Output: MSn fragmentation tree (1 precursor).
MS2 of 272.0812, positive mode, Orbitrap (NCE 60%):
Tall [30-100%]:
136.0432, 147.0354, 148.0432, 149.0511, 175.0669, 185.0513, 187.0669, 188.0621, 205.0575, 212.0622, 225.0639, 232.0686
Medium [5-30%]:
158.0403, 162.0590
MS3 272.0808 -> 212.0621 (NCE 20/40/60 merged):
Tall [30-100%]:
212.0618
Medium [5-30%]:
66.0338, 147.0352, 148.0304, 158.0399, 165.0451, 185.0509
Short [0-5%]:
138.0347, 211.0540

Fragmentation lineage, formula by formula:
C12H10F4N3+ -(F3H3)-> C12H7FN3+
Adduct	[M+H]+
Formula	C12H9F4N3
Smiles	Fc1ccc2ncnc(NC3CC3C(F)(F)F)c2c1
